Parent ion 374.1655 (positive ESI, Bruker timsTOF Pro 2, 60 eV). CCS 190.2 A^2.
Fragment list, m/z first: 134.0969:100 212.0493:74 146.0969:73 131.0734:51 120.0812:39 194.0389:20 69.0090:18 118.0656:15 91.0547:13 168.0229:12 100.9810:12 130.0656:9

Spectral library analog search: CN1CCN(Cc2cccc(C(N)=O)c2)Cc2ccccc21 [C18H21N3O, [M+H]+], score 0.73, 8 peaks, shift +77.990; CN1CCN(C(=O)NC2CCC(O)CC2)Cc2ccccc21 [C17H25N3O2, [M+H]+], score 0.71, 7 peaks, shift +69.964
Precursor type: [M+H]+
Which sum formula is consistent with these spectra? C18H23N5O2S
PRECURSOR_FORMULA: C18H24N5O2S+
For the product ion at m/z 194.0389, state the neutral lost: C10H16N2O
Please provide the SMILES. CN1CCN(C(=O)Nc2nnc(C3CCOCC3)s2)Cc2ccccc21
